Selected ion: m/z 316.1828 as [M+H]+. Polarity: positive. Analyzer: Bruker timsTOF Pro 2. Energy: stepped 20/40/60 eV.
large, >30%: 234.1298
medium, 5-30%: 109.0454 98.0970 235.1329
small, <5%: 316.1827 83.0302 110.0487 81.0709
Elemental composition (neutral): C18H22FN3O. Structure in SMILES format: Cc1cnn(CC2CCCCN2C(=O)Cc2cccc(F)c2)c1.
